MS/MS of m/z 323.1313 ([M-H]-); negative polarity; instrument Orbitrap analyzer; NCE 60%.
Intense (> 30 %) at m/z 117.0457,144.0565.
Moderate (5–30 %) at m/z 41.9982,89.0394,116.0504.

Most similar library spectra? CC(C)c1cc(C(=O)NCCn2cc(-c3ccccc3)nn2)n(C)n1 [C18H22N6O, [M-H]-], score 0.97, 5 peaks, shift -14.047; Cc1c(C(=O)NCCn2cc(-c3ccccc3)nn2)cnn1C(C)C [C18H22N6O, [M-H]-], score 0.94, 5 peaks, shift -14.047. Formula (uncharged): C18H17FN4O. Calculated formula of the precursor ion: C18H16FN4O-. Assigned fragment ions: 144.0565 C8H6N3-, 116.0504 C8H6N-, 89.0394 C7H5-, 41.9982 CNO-. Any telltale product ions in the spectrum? 41.9982 = cyanate. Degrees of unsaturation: 12. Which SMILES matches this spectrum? c1(F)c(C)cccc1C(=O)NCCn1cc(-c2ccccc2)nn1.
